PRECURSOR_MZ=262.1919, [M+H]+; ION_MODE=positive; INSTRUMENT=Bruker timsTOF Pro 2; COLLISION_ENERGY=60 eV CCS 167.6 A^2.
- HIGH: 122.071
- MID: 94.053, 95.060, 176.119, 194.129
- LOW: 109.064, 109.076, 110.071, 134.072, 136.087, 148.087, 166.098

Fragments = 194.129 C10H16N3O+, 176.119 C10H14N3+, 122.071 C6H8N3+, 95.060 C5H7N2+, 94.053 C5H6N2+
Formula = C15H23N3O
Groups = aniline nitrogen, piperidine, pyrimidine
Smiles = Cc1cc(N2CCC(OC3CCCC3)CC2)ncn1
